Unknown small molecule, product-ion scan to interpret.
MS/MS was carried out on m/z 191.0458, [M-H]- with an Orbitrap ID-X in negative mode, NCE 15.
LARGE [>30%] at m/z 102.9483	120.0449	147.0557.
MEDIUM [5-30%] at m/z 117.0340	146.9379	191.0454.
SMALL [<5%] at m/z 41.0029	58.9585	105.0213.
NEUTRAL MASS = 192.0535
FORMULA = C9H8N2O3
NAME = 3-(1-methyl-1H-pyrazol-4-yl)furan-2-carboxylic acid
SMILES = c1(-c2cnn(C)c2)ccoc1C(=O)O
